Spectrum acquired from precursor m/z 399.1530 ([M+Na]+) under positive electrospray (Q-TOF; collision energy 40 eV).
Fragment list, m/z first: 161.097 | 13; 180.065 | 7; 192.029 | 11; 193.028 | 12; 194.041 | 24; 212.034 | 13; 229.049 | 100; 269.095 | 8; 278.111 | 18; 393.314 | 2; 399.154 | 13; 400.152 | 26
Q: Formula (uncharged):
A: C19H24N2O6
Q: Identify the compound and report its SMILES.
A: COc1c(C)c2c(c(O)c1CC=C(C)CCC(=O)NCC(N)=O)C(=O)OC2
Q: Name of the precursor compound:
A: N-(carbamoylmethyl)-6-(4-hydroxy-6-methoxy-7-methyl-3-oxo-1,3-dihydro-2-benzofuran-5-yl)-4-methylhex-4-enamide
